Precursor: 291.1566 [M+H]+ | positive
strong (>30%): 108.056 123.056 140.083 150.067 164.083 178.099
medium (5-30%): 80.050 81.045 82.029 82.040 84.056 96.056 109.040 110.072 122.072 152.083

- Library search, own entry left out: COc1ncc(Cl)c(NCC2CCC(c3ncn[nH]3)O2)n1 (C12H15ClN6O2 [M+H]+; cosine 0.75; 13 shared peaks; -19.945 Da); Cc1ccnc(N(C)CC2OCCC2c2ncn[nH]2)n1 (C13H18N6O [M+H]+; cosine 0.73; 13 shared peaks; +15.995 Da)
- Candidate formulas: C13H18N6O2 (+0.7 ppm), C10H19FN6O3 (-3.3 ppm), C18H23FS (-3.9 ppm); 23 CHNOPSFCl formulas within 10 ppm
- What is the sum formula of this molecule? C13H18N6O2
- Main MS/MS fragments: 178.099 C9H12N3O+, 164.083 C8H10N3O+, 150.067 C7H8N3O+, 140.083 C6H10N3O+, 123.056 C6H7N2O+
- SMILES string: O1C(CNc2cc(C)nc(OC)n2)CCC1c1ncn[nH]1
- Putative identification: 2-methoxy-6-methyl-N-{[(2R,5S)-5-(1H-1,2,4-triazol-5-yl)oxolan-2-yl]methyl}pyrimidin-4-amine
- Which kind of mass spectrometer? Bruker timsTOF Pro 2
- Collision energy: 60 eV
- Collision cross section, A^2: 164.9
